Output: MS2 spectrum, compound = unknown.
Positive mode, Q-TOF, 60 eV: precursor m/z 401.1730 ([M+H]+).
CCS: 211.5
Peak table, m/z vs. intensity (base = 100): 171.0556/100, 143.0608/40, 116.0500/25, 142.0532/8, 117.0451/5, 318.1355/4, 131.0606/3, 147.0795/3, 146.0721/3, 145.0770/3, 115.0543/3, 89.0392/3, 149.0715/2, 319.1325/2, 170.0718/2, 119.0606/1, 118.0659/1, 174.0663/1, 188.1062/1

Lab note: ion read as [M+H]+, so M = 401.1730 - 1.0073 = 400.1657 Da.
Mass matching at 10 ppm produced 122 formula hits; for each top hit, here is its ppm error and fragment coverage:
C19H21FN6O3 -0.5 ppm, 98%
C14H22ClFN10O +1.7 ppm, 100%
C20H25N4O3P -1.8 ppm, 100%
C13H22FN10O2P +2.1 ppm, 100%
C22H20N6O2 +2.4 ppm, 100%
Result: C22H20N6O2 (+2.4 ppm, RDBE 16). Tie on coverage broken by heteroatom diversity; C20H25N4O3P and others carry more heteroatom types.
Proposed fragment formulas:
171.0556 C10H7N2O+, loss of C12H14N4O
145.0770 C9H9N2+, loss of C13H12N4O2
143.0608 C9H7N2+, loss of C13H14N4O2
142.0532 C9H6N2+, loss of C13H15N4O2
Annotation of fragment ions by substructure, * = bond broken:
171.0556 *C(=O)c1ccc(-n2cccn2)cc1
145.0770 *c1ccc(-n2cccn2)cc1
143.0608 *c1ccc(-n2cccn2)cc1
142.0532 *c1ccc(-n2cccn2)cc1
Note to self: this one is CC(=O)Nc1cc(C)nn1-c1ccc(NC(=O)c2ccc(-n3cccn3)cc2)cc1, C22H20N6O2.
